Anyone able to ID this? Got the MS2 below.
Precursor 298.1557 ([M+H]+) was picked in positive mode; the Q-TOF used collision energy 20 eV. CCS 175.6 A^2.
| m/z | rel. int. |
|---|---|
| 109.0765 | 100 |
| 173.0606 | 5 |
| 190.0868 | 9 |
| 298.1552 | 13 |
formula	C17H19N3O2
smiles	CC(C)(NC(=O)c1coc2ccc(CC)cc12)c1ncc[nH]1
